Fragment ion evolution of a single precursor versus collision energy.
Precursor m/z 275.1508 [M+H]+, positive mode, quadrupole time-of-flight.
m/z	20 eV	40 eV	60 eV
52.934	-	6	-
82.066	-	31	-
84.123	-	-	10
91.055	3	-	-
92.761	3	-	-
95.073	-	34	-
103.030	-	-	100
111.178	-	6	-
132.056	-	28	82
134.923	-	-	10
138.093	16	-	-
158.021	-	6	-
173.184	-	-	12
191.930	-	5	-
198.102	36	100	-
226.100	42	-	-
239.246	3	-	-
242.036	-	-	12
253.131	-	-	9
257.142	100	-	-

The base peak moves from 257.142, C14H17N4O+, at the lowest energy to 103.030, C6H3N2+, at the highest.
1. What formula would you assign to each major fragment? 257.142 C14H17N4O+; 226.100 C13H12N3O+; 198.102 C12H12N3+; 138.093 C8H12NO+; 132.056 C7H6N3+; 103.030 C6H3N2+; 95.073 C6H9N+; 82.066 C5H8N+
2. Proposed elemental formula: C14H18N4O2
3. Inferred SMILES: CNC(=O)CC1(O)CCCN(c2ncccc2C#N)C1
